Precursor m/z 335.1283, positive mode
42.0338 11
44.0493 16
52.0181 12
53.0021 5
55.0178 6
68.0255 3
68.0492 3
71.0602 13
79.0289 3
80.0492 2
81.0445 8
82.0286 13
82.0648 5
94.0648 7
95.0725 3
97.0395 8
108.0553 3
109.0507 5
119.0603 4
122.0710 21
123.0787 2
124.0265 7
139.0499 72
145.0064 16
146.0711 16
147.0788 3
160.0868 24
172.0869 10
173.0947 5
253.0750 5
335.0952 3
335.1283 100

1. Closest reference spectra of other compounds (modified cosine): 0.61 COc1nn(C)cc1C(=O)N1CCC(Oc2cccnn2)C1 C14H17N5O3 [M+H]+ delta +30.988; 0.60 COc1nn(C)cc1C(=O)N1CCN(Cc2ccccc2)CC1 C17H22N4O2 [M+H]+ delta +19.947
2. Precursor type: [M+H]+
3. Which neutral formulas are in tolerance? C14H18N6O2S (-0.5 ppm), C14H15F5N4 (-2.0 ppm), C11H24F2N2O3S2 (+4.1 ppm); 35 CHNOPSFCl formulas within 5 ppm
4. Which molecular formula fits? C14H18N6O2S
5. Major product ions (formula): 160.0868 C9H10N3+; 145.0064 C4H5N2O2S+; 122.0710 C6H8N3+
6. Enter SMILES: Cn1cc(S(=O)(=O)N2CC3CN(c4cnccn4)CC3C2)cn1
7. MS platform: Orbitrap ID-X, MSn scans merged into one pseudo-MS2
8. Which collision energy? merged NCE 20/30/40/45/60
